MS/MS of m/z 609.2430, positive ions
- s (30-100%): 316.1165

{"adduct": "[2M+Na]+", "neutral_mass": "293.1263", "formula": "C15H19NO5", "precursor_ion": "C30H38N2NaO10+", "fragments": "316.1165 C15H19NNaO5+", "instrument": "Bruker timsTOF Pro 2", "collision_energy": "20/40/60 eV combined", "ccs": "226.3"}
